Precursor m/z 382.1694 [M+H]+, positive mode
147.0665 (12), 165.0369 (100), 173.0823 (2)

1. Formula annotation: C20H23N5OS
2. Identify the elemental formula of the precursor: C20H24N5OS+
3. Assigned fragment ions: 165.0369 C9H9OS+; 147.0665 C7H7N4+
4. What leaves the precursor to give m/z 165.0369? C11H15N5
5. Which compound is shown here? N-(1-{[1,2,4]TRIAZOLO[4,3-A]PYRIDIN-3-YL}PIPERIDIN-4-YL)-4,5,6,7-TETRAHYDRO-1-BENZOTHIOPHENE-2-CARBOXAMIDE
6. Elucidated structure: O=C(NC1CCN(c2nnc3ccccn23)CC1)c1cc2c(s1)CCCC2
7. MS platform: Orbitrap ID-X
8. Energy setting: NCE 60%
